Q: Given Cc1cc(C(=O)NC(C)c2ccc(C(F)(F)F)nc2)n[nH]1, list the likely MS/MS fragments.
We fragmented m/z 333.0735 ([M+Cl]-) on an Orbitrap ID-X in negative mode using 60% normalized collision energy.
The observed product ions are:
40.019 4 [C2H2N-]
41.998 5 [CNO-]
65.014 6 [C3HN2-]
81.045 18 [C4H5N2-]
108.032 3
142.087 11
146.022 100 [C6H3F3N-]
190.011 4
200.020 5
215.043 2
282.073 3 [C12H9F3N4O-]
